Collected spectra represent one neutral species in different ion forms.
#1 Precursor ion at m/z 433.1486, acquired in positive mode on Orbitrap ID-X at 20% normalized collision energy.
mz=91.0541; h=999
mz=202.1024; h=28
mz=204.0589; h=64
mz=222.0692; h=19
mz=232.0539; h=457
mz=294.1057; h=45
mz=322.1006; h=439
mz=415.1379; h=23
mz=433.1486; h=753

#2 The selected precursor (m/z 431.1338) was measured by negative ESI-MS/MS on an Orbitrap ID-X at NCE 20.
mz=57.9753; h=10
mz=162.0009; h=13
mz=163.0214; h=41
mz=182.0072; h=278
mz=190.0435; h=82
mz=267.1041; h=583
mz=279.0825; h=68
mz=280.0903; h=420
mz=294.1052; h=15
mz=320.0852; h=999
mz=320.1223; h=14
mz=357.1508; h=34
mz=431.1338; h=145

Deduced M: 432.1413 from 433.1486 as [M+H]+, 432.1411 from 431.1338 as [M-H]-.
Give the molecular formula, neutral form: C24H21FN4OS. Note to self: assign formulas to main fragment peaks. from the [M+H]+ precursor, 322.1006 C18H16N3OS+, 294.1057 C17H16N3S+, 232.0539 C11H10N3OS+, 204.0589 C10H10N3S+, 91.0541 C7H7+. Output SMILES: O=C(CSc1nnc(Cc2ccccc2)n1Cc1ccccc1)Nc1ccc(F)cc1.
